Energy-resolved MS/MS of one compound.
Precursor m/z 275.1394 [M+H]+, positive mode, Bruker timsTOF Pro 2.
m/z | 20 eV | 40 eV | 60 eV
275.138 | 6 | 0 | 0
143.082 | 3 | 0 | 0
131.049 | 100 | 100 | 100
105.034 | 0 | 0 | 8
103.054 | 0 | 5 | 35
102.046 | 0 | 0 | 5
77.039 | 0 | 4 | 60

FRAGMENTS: 131.049 C9H7O+; 103.054 C8H7+; 77.039 C6H5+
FORMULA: C15H18N2O3
SMILES: O=C(O)CN1CCN(Cc2cc3ccccc3o2)CC1
